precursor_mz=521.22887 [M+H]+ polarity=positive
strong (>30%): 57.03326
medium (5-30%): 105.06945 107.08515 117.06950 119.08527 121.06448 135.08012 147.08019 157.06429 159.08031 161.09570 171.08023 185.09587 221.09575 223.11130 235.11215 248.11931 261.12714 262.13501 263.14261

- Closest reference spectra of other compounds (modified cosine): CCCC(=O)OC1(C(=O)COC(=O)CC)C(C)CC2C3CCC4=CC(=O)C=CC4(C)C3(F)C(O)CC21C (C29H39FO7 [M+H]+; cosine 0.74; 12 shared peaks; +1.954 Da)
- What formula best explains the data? C28H37ClO7
- Note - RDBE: 10
- Chemical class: Lipids and lipid-like molecules > Steroids and steroid derivatives > Pregnane steroids
- Functional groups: ester; ketone; alcohol; steroid-type tetracycle
- Can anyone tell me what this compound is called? Beclomethasone dipropionate
- Structure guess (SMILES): CCC(=O)OCC(=O)C1(OC(=O)CC)C(C)CC2C3CCC4=CC(=O)C=CC4(C)C3(Cl)C(O)CC21C
- Which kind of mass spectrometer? Orbitrap ID-X
- Collision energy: NCE 60
